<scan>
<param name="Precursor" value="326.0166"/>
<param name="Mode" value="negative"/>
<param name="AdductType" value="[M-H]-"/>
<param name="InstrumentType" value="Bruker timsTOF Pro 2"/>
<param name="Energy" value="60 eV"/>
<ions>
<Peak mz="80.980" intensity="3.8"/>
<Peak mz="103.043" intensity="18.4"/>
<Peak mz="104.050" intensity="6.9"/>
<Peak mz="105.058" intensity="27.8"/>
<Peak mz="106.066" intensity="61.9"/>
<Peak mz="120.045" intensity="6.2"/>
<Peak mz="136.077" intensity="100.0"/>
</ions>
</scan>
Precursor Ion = C13H12NO5S2-
Formula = C13H13NO5S2
Rdbe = 8
Groups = carboxylic acid; methoxy; aniline nitrogen; sulfonamide; benzene ring; thiophene
Smiles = COCc1cccc(NS(=O)(=O)c2cc(C(=O)O)cs2)c1
